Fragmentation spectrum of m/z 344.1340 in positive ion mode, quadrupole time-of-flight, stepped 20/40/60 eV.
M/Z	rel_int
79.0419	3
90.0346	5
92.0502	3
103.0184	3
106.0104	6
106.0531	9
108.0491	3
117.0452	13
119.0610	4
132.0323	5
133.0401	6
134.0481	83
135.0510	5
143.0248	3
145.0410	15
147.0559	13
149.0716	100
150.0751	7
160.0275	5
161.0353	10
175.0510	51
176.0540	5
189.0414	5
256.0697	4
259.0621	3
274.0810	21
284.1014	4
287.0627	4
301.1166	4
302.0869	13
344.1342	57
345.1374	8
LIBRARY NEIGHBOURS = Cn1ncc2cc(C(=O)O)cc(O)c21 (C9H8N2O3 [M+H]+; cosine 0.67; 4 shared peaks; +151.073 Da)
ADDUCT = [M+H]+
CANDIDATE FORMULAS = C11H18ClN9O2 (-1.4 ppm), C14H16F3N5O2 (+3.2 ppm), C15H25Cl2F2NO (-4.1 ppm), C16H23ClFN3S (-5.2 ppm); 59 CHNOPSFCl formulas within 10 ppm
FORMULA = C14H16F3N5O2
SMILES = COc1ccc(C(=O)N(CC(F)(F)F)C(C)C)cc1-n1cnnn1
NAME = 4-methoxy-N-(propan-2-yl)-3-(1H-1,2,3,4-tetrazol-1-yl)-N-(2,2,2-trifluoroethyl)benzamide
